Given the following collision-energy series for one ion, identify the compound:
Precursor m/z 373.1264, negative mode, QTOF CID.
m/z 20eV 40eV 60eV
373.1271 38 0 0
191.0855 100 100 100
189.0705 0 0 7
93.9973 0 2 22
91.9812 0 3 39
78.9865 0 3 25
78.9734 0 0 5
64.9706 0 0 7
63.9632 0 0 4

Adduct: [M-H]-
Fragments: 191.0855 C7H15N2O2S-; 93.9973 CH4NO2S-; 91.9812 CH2NO2S-; 78.9865 CH3O2S-
Formula: C16H26N2O4S2
Smiles: CCc1ccc(CS(=O)(=O)N2CCCCC2CNS(C)(=O)=O)cc1
Name: N-({1-[(4-ethylphenyl)methanesulfonyl]piperidin-2-yl}methyl)methanesulfonamide
